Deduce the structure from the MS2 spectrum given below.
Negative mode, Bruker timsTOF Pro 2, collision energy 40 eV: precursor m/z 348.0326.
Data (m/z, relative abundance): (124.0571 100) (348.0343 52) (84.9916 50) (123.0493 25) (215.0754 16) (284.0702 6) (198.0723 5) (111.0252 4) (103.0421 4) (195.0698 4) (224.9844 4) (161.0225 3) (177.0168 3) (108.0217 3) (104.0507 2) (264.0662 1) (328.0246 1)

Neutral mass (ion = [M-H]-): 348.0326 + 1.0073 = 349.0399 Da.
114 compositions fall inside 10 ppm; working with C14H11F4NO3S (+0.9 ppm; RDBE 8).
Observed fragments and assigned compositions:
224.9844 C7H4F3O3S-, loss of C7H6FN
161.0225 C7H4F3O-, loss of C7H6FNO2S
124.0571 C7H7FN-, loss of C7H3F3O3S
123.0493 C7H6FN-, loss of C7H4F3O3S
84.9916 CF3O-, loss of C13H10FNO2S
Fragment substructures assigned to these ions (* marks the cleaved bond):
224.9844 *S(=O)(=O)c1ccc(OC(F)(F)F)cc1
161.0225 *c1ccc(OC(F)(F)F)cc1
124.0571 *Nc1cc(C)ccc1F
123.0493 *Nc1cc(C)ccc1F
The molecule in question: N-(2-fluoro-5-methylphenyl)-4-(trifluoromethoxy)benzene-1-sulfonamide (C14H11F4NO3S), SMILES Cc1ccc(F)c(NS(=O)(=O)c2ccc(OC(F)(F)F)cc2)c1.
